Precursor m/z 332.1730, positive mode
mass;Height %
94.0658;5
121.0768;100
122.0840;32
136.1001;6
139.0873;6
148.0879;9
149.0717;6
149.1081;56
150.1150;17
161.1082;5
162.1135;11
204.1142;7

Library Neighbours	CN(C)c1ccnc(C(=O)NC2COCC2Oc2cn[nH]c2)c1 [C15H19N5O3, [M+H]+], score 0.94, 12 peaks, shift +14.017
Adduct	[M+H]+
Neutral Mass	331.1644
Formula	C16H21N5O3
Fragments	204.1142 C11H14N3O+; 149.1081 C9H13N2+; 149.0717 C8H9N2O+; 148.0879 C8H10N3+; 139.0873 C7H11N2O+; 136.1001 C8H12N2+; 121.0768 C7H9N2+
Smiles	CN(C)c1ccnc(C(=O)NC2COCC2Oc2cnn(C)c2)c1
Instrument	Bruker timsTOF Pro 2
Collision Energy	40 eV
Ccs	177.8
